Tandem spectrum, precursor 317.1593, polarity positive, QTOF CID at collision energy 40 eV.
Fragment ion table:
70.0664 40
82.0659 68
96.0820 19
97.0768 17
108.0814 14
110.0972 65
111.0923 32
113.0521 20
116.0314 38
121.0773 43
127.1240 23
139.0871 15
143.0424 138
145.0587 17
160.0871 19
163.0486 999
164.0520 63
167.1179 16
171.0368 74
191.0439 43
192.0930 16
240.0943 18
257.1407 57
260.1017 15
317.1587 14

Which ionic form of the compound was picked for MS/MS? [M+H]+. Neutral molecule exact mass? 316.1511. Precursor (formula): C14H20F3N4O+. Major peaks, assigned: 257.1407 C14H17N4O+, 191.0439 C7H6F3N2O+, 171.0368 C7H5F2N2O+, 163.0486 C6H6F3N2+, 111.0923 C6H11N2+, 110.0972 C7H12N+, 82.0659 C5H8N+, 70.0664 C4H8N+. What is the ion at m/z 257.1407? C14H17N4O+. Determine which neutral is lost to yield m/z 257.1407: F3H3. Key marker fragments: 70.0664 = pyrrolinium (proline/pyrrolidine immonium). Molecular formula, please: C14H19F3N4O. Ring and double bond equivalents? 6. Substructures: amide; secondary amine; pyrrolidine; pyrazole; trifluoromethyl. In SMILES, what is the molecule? Cc1cn(CC(=O)N(C2CC2)C2CCNC2)nc1C(F)(F)F. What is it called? N-cyclopropyl-2-[4-methyl-3-(trifluoromethyl)-1H-pyrazol-1-yl]-N-(pyrrolidin-3-yl)acetamide.
